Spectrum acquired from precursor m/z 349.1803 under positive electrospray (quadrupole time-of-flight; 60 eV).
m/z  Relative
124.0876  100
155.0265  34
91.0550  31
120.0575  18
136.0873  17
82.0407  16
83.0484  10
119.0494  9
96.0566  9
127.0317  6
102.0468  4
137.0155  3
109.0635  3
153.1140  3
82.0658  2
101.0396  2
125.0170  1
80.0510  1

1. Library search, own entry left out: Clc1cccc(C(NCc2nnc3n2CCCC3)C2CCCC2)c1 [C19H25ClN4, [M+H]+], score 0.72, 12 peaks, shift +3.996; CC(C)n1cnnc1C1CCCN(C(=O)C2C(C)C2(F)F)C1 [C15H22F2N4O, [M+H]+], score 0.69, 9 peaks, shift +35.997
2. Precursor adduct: [M+H]+
3. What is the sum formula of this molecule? C18H25ClN4O
4. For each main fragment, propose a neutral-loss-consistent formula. 155.0265 C8H8ClO+; 124.0876 C6H10N3+; 91.0550 C7H7+
5. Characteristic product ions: 91.0550 = benzyl/tropylium
6. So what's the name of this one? {1-[3-chloro-4-(propan-2-yloxy)phenyl]ethyl}({5H,6H,7H,8H-[1,2,4]triazolo[4,3-a]pyridin-3-yl}methyl)amine
7. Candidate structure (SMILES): CC(C)Oc1ccc(C(C)NCc2nnc3n2CCCC3)cc1Cl
